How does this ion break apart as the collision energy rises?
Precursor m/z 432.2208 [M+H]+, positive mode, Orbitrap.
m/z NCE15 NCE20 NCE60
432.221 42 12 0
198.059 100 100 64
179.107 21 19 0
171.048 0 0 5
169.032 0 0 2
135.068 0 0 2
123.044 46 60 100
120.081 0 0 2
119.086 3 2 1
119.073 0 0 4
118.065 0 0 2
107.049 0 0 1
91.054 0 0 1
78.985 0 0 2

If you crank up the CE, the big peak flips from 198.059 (C9H12NO2S+) to 123.044 (C7H7O2+).
FRAGMENTS	198.059 C9H12NO2S+, 179.107 C11H15O2+, 123.044 C7H7O2+
FORMULA	C24H33NO4S
SMILES	CC(C)(C)Oc1cc(CCC(C)(C)N2Cc3ccc(S(C)(=O)=O)cc3C2)ccc1O
